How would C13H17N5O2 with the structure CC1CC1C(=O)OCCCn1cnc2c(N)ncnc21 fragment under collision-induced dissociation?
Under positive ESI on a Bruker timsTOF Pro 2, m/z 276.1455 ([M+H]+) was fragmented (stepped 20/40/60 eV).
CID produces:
mass=83.050, height=0.40 / mass=119.036, height=0.05 / mass=136.063, height=0.14 / mass=141.092, height=0.30 / mass=148.063, height=0.10 / mass=176.094, height=0.41 / mass=194.105, height=1.00 / mass=276.146, height=0.63
Collision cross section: 166.1
